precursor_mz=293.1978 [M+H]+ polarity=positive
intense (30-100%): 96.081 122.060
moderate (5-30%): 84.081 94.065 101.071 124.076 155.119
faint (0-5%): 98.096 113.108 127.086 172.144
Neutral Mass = 292.1899
Candidate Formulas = C15H24N4O2 (+2.0 ppm), C14H28O6 (+6.6 ppm), C8H21FN10O (+7.3 ppm); 10 CHNOPSFCl formulas within 10 ppm
Formula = C15H24N4O2
Fragments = 155.119 C8H15N2O+; 122.060 C7H8NO+; 101.071 C4H9N2O+; 96.081 C6H10N+; 84.081 C5H10N+
Smiles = CNC(=O)CN1CCC(NCc2nc(C)ccc2O)CC1
Name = 2-(4-{[(3-hydroxy-6-methylpyridin-2-yl)methyl]amino}piperidin-1-yl)-N-methylacetamide
Instrument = Bruker timsTOF Pro 2
Collision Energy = 40 eV
Ccs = 170.8
